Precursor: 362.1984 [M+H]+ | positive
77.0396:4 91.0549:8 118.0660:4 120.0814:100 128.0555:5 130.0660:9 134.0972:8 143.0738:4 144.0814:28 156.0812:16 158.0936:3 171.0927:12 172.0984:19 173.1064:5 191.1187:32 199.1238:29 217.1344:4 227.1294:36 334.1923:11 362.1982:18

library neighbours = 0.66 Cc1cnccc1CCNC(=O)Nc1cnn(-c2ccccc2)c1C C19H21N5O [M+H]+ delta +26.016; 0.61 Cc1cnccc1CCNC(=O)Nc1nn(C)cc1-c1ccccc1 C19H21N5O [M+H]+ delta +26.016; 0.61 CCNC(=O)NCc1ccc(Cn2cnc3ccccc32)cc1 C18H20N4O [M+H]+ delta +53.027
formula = C21H23N5O
rdbe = 13
smiles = c1(-n2nnc3c2CCN(C(C)C(=O)Nc2ccccc2C)C3)ccccc1
name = N-(2-methylphenyl)-2-{1-phenyl-1H,4H,5H,6H,7H-[1,2,3]triazolo[4,5-c]pyridin-5-yl}propanamide
instrument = Bruker timsTOF Pro 2
collision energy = 20/40/60 eV combined
ccs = 191.5
